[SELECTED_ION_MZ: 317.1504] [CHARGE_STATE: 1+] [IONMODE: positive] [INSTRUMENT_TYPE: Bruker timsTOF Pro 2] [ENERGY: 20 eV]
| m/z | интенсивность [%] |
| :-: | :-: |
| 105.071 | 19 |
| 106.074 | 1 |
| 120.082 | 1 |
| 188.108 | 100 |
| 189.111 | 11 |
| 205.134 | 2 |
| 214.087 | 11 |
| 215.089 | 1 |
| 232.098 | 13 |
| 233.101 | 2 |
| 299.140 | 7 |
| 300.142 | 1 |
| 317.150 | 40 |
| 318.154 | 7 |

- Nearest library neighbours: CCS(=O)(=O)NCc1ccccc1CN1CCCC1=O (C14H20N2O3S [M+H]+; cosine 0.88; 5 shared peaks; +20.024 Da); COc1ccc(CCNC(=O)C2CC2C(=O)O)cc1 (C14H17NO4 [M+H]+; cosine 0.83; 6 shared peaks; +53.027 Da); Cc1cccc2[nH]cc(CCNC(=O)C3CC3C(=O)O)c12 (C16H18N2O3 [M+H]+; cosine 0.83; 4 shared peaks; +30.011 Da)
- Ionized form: [M+H]+
- Give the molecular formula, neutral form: C17H20N2O4
- Which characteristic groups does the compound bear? carboxylic acid, amide, lactam, benzene ring
- Which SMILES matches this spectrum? O=C1CCCN1Cc1ccccc1CNC(=O)C1(C(=O)O)CC1
